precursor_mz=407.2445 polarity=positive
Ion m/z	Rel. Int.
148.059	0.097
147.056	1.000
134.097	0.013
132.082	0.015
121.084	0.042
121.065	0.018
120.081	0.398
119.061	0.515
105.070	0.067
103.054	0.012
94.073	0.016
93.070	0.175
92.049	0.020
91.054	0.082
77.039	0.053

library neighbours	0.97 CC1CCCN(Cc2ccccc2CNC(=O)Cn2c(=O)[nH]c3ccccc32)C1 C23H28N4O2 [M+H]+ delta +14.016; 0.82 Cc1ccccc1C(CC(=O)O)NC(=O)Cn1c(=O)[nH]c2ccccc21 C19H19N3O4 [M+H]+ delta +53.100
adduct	[M+H]+
candidate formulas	C24H30N4O2 (+0.9 ppm), C18H36Cl2N6 (-1.5 ppm), C12H33F2N8O3P (-2.2 ppm), C18H34F4O5 (+7.4 ppm), C22H40Cl2O2 (-8.2 ppm); 55 CHNOPSFCl formulas within 10 ppm
formula	C24H30N4O2
diagnostic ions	91.054 = benzyl/tropylium, 77.039 = phenyl
groups	amide; tertiary amine; benzene ring; imidazole
name	N-[(2-{[cyclohexyl(methyl)amino]methyl}phenyl)methyl]-2-(2-oxo-2,3-dihydro-1H-1,3-benzodiazol-1-yl)acetamide
smiles	CN(Cc1ccccc1CNC(=O)Cn1c(=O)[nH]c2ccccc21)C1CCCCC1
instrument	Bruker timsTOF Pro 2
collision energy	60 eV
ccs	197.9
